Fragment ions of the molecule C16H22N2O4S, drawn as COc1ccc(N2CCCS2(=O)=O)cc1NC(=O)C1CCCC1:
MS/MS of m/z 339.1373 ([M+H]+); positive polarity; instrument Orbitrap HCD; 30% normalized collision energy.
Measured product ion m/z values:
69.0694 : 100 "C5H9+"
97.0644 : 21 "C6H9O+"
177.1020 : 2 "C10H13N2O+"
243.0797 : 87 "C10H15N2O3S+"
